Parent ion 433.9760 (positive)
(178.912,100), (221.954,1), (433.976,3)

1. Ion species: [M+H]+
2. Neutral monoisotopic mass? 432.9689
3. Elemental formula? C16H11Cl2F2N3OS2
4. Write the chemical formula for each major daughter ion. 178.912 C5HCl2OS+
5. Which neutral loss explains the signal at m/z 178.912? C11H11F2N3S
6. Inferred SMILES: O=C(c1cc(Cl)sc1Cl)N1CCN(c2nc3c(F)cc(F)cc3s2)CC1
7. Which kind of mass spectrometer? Orbitrap ID-X
8. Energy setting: NCE 30
